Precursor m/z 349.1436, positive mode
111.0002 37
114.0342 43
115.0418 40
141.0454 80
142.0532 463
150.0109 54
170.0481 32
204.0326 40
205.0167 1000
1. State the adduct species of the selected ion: [M+H]+
2. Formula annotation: C17H21ClN4O2
3. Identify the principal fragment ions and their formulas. 205.0167 C10H6ClN2O+; 142.0532 C9H6N2+; 141.0454 C9H5N2+
4. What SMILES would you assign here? c1(-n2ccc(C(=O)NCC(C)N3CCOCC3)n2)ccccc1Cl
5. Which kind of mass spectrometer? Bruker timsTOF Pro 2
6. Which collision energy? 60 eV
7. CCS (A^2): 184.6
